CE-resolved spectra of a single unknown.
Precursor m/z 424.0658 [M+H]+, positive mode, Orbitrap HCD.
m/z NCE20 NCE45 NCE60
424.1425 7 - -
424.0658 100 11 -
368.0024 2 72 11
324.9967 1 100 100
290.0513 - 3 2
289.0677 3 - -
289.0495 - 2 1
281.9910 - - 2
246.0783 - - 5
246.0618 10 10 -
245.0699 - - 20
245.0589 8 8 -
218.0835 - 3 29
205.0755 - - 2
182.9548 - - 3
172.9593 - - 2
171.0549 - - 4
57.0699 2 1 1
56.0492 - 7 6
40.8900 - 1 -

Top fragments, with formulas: 368.0024 C17H11BrN3O2+
Provide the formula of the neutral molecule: C21H18BrN3O2
SMILES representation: CCCCn1c(=O)nc2n(-c3cccc(Br)c3)c3ccccc3cc-2c1=O
Name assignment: 10-(3-bromophenyl)-3-butylpyrimido[4,5-b]quinoline-2,4(3H,10H)-dione
